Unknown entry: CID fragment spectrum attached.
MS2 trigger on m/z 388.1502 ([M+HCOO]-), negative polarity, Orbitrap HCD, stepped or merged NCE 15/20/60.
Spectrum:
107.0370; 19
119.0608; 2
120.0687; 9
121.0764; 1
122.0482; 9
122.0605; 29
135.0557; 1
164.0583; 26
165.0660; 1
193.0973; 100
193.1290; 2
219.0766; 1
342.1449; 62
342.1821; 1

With [M+HCOO]- as the ion type, we get M = 388.1502 - 44.9982 = 343.1520.
The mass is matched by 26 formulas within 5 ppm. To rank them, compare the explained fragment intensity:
C18H21N3O4 -3.5 ppm, 99%
C12H22N7O3P -0.5 ppm, 76%
C11H18FN9O3 +1.0 ppm, 76%
C14H17N9O2 +4.3 ppm, 76%
We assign C18H21N3O4, which fits the MS/MS peaks best (-3.5 ppm; RDBE = 10).
Assign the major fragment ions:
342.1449 C18H20N3O4-, loss of formic acid from the adduct (CH2O2)
193.0973 C10H13N2O2-, loss of C9H9NO4
164.0583 C8H8N2O2-, loss of C11H14NO4
122.0605 C7H8NO-, loss of C12H14N2O5
107.0370 C6H5NO-, loss of C13H17N2O5
Putative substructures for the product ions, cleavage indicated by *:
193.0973 *Nc1cc(C(=O)OCC)c(C)nc1C
164.0583 *NC(=O)Nc1cccc(OC)c1
122.0605 *Nc1cccc(OC)c1
107.0370 *Nc1cccc(O*)c1
The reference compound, CCOC(=O)c1cc(NC(=O)Nc2cccc(OC)c2)c(C)nc1C, has the formula C18H21N3O4.
